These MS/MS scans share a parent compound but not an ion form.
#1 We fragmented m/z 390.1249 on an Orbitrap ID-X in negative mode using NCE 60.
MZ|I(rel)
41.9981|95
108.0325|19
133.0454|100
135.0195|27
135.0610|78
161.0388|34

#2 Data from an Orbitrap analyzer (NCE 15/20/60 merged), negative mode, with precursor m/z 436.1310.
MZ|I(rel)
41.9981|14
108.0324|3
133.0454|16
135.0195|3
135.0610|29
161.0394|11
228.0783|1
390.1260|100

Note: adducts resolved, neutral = 391.1322 from 390.1249 as [M-H]-; 391.1328 from 436.1310 as [M+HCOO]-.
{"formula": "C22H18FN3O3", "fragments": "from the [M+HCOO]- precursor, 390.1260 C22H17FN3O3-; 135.0610 C9H8F-; 133.0454 C9H6F-; 41.9981 CNO-", "smiles": "NC(=O)c1cccc(Oc2ccc(NC(=O)C3CC3c3ccc(F)cc3)cn2)c1"}
